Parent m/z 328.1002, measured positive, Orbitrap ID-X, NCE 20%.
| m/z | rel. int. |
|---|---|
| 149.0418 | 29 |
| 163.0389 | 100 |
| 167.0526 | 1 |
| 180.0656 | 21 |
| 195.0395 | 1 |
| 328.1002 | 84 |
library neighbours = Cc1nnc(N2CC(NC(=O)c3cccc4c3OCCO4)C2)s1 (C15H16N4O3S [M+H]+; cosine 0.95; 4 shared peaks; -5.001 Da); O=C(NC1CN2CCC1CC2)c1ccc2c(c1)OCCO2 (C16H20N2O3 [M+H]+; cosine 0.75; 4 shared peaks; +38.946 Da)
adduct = [M+H-H2O]+
formula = C18H19NO4S
fragments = 180.0656 C9H10NO3+, 163.0389 C9H7O3+, 149.0418 C9H9S+
smiles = c12ccsc1CCCC2(O)CNC(=O)c1ccc(C(=O)OC)cc1
name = methyl 4-{[(4-hydroxy-4,5,6,7-tetrahydro-1-benzothiophen-4-yl)methyl]carbamoyl}benzoate
